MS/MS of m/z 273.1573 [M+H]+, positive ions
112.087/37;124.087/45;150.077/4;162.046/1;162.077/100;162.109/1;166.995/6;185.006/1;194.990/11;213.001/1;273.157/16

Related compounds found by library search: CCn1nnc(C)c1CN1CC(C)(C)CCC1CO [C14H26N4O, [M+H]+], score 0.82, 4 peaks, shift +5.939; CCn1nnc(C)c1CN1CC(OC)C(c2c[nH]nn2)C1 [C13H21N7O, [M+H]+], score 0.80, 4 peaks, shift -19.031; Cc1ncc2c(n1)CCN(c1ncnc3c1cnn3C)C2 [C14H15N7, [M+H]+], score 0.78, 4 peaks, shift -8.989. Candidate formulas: C14H19F3N2 (0.0 ppm), C12H16N8 (+0.8 ppm), C8H21FN4O5 (+1.6 ppm), C9H17FN8O (-3.4 ppm), C11H20F4N2O (-4.2 ppm). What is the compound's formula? C12H16N8. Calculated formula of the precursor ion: C12H17N8+. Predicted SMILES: Cc1cc(NCCc2nnc(C)n2C)n2ncnc2n1. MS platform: Orbitrap ID-X. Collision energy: NCE 30%.
